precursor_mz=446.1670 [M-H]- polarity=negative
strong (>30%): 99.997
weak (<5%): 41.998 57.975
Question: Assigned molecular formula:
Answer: C21H26FN5O3S
Question: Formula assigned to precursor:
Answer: C21H25FN5O3S-
Question: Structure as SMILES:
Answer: CC(C)(C)OC(=O)NC1CCN(C(c2cccc(F)c2)c2sc3ncnn3c2O)CC1
Question: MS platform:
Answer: Orbitrap ID-X
Question: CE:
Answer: 60% (normalized)
